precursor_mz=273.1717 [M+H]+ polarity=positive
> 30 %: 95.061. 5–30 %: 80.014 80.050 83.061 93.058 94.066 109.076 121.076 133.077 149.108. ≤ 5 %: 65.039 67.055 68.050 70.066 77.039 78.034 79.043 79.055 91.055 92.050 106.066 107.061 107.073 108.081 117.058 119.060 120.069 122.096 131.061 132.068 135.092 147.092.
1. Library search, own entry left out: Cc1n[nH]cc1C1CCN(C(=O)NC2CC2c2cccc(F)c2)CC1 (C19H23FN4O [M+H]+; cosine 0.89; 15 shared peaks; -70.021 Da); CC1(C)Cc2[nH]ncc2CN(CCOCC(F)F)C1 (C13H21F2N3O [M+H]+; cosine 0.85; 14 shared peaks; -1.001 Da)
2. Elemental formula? C15H20N4O
3. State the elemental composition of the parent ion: C15H21N4O+
4. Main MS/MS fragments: 133.077 C8H9N2+; 121.076 C7H9N2+; 95.061 C5H7N2+; 80.050 C5H6N+; 80.014 C4H2NO+
5. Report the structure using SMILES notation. C(=O)(N1CCCC(c2cc(C)[nH]n2)C1)C1(C#N)CCC1
6. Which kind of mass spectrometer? Bruker timsTOF Pro 2
7. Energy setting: 60 eV
8. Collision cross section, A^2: 163.9
